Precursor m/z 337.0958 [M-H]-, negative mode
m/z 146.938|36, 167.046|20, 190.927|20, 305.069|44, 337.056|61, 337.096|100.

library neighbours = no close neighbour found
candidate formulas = C15H19N2O5P (-0.2 ppm), C16H19ClN2O4 (-0.8 ppm), C10H14N10O2S (+2.6 ppm), C17H14F4N2O (-3.4 ppm), C15H22ClF2O2P (+5.0 ppm); 40 CHNOPSFCl formulas within 5 ppm
formula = C16H19ClN2O4
fragments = 305.069 C15H14ClN2O3-, 167.046 C7H7N2O3-
groups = amide; imide; methoxy; benzene ring; aryl chloride
smiles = COC(C)(CNC(=O)CN1C(=O)CCC1=O)c1cccc(Cl)c1
instrument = Orbitrap ID-X
collision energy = NCE 20%
